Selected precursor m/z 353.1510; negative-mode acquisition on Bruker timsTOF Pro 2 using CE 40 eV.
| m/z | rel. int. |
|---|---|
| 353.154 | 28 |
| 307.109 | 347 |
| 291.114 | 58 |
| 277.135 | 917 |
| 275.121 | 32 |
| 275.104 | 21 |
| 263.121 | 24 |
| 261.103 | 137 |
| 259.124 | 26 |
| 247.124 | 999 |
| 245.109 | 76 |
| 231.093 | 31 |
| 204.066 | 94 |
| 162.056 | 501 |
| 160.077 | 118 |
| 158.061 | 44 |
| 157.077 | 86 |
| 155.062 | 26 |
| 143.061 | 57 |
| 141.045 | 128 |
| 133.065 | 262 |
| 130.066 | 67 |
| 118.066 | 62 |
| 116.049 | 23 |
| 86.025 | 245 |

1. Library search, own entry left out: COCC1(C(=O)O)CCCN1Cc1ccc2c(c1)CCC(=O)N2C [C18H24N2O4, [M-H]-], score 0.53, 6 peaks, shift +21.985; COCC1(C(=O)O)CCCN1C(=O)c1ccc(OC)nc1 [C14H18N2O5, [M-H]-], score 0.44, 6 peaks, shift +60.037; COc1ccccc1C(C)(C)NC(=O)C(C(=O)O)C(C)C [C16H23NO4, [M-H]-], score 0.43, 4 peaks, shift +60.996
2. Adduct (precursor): [M-H]-
3. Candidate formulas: C20H22N2O4 (+0.9 ppm), C12H23F5N2O4 (+1.4 ppm), C21H23FN2S (+4.7 ppm), C14H27ClN2O6 (+7.1 ppm); 66 CHNOPSFCl formulas within 10 ppm
4. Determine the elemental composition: C20H22N2O4
5. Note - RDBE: 11
6. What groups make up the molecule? amide, methoxy, carbamate, benzene ring
7. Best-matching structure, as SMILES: c1ccc(C(C)(COC)NC(=O)c2cccc(N3CCOC3=O)c2)cc1
8. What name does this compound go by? N-(1-methoxy-2-phenylpropan-2-yl)-3-(2-oxo-1,3-oxazolidin-3-yl)benzamide
